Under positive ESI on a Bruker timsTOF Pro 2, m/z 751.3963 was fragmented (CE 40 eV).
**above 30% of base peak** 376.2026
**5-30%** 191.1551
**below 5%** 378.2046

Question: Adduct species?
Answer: [2M+H]+
Question: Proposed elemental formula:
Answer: C23H25N3O2
Question: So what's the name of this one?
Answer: 3-[2-(3-benzyl-4-methylpiperazin-1-yl)-2-oxoethyl]-1,2-dihydroisoquinolin-1-one
Question: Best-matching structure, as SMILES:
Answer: CN1CCN(C(=O)Cc2cc3ccccc3c(=O)[nH]2)CC1Cc1ccccc1
